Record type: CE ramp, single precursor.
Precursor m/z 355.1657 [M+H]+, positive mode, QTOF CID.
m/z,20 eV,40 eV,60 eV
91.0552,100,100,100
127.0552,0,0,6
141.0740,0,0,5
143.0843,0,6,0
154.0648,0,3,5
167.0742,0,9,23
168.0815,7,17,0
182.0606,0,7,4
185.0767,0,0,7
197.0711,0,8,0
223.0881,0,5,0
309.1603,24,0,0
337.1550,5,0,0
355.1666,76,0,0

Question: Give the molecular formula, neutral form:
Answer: C20H22N2O4
Question: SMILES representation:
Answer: n1ccc(C(=O)O)cc1C(=O)N(Cc1ccccc1)CC1CCOCC1
Question: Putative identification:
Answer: 2-{benzyl[(oxan-4-yl)methyl]carbamoyl}pyridine-4-carboxylic acid
